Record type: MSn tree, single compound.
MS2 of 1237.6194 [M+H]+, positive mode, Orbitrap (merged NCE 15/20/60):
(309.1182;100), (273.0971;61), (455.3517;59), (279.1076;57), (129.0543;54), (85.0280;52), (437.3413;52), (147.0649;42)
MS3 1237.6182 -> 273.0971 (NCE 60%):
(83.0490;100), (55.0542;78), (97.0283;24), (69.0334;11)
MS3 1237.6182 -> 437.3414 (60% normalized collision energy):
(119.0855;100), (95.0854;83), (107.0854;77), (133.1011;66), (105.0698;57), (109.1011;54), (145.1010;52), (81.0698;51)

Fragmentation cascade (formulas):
C59H97O27+ -(C47H80O20)-> C12H17O7+
Formula: C59H96O27
Class: Prenol lipids
Smiles: CC1OC(OC2C(OC3CCC4(C)C(CCC5(C)C4CC=C4C6CC(C)(C)CCC6(C(=O)OC6OC(COC7OC(CO)C(O)C(O)C7O)C(O)C(O)C6O)CCC45C)C3(C)CO)OCC(O)C2O)C(O)C(OC2OC(CO)C(O)C(O)C2O)C1O
Name: Macranthoidin A
